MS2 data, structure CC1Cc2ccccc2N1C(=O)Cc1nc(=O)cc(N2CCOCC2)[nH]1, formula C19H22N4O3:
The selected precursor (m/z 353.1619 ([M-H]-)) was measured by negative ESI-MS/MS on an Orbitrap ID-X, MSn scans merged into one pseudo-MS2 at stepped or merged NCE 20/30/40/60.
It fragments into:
high (above 30% of base peak): [220.0720 [C10H10N3O3-], 65.9983]
mid (5-30%): [353.1604 [C19H21N4O3-], 64.0190 [C4H2N-]]
low (below 5%): [194.0930 [C9H12N3O2-], 153.0668, 89.0143 [C5HN2-]]
